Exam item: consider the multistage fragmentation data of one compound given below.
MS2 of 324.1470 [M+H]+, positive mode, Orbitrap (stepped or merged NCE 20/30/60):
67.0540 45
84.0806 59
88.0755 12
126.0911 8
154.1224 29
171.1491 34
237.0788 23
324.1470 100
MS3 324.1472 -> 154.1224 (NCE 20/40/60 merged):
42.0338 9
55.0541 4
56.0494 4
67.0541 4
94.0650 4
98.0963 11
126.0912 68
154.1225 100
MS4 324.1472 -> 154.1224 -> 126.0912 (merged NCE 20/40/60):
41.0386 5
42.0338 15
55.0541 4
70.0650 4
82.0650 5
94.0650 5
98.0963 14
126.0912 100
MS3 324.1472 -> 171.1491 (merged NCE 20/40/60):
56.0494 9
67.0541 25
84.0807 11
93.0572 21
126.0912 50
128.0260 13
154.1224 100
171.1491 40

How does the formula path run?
C16H23ClN3O2+ -(C7H7ClN2O)-> C9H16NO+ -(C2H4)-> C7H12NO+
C16H23ClN3O2+ -(C7H4ClNO)-> C9H19N2O+
- What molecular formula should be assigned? C16H22ClN3O2
- Elucidated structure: O1CCN(C2(CNC(=O)Nc3ccccc3Cl)CCC2)CC1
